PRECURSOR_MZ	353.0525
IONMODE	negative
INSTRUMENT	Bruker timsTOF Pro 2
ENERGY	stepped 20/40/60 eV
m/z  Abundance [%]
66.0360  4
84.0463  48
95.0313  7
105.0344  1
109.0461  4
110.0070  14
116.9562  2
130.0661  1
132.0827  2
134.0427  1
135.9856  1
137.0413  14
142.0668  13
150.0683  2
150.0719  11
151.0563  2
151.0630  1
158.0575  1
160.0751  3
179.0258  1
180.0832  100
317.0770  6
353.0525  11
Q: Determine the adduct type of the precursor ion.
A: [M-H]-
Q: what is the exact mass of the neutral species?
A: 354.0605
Q: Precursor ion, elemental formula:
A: C16H15ClFN2O2S-
Q: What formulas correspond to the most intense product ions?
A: 180.0832 C10H11FNO-; 142.0668 C10H8N-; 137.0413 C8H6FO-; 110.0070 C5H4NS-; 84.0463 C4H6NO-
Q: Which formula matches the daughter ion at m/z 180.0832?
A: C10H11FNO-
Q: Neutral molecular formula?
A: C16H16ClFN2O2S
Q: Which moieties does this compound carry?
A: urea, benzene ring, morpholine, thiophene, aryl fluoride, aryl chloride
Q: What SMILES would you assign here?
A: O=C(NCc1ccc(Cl)s1)N1CCOC(c2ccccc2F)C1
